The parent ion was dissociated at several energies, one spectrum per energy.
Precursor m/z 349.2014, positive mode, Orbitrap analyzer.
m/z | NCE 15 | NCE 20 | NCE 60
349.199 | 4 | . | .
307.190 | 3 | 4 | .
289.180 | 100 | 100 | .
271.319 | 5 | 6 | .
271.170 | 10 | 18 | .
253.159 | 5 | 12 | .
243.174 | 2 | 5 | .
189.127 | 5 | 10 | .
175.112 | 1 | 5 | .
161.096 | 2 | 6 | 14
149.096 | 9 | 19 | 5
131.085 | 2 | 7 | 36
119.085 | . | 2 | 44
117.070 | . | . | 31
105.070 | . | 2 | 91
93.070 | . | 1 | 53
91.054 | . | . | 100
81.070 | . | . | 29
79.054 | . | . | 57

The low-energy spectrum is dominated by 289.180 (C18H25O3+), the high-energy spectrum by 91.054 (C7H7+).
1. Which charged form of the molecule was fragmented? [M+H]+
2. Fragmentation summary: 289.180 C18H25O3+, 271.170 C18H23O2+, 253.159 C18H21O+, 161.096 C11H13O+, 149.096 C10H13O+, 131.085 C10H11+, 119.085 C9H11+, 117.070 C9H9+
3. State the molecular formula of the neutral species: C20H28O5
4. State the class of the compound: Fatty Acyls / Eicosanoids
5. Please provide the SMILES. CCC=CCC1C(=O)C=CC1(CCCCC1CCC(=O)O1)OC(C)=O
